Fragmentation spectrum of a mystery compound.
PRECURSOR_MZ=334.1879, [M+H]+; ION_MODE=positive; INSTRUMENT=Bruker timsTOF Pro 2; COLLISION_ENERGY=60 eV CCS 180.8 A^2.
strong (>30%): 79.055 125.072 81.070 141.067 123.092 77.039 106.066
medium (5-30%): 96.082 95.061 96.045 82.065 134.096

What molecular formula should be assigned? C16H23N5O3. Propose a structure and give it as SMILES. Cc1nc(C2(NCc3cc(=O)n(C)c(=O)n3C)CCCCC2)no1.
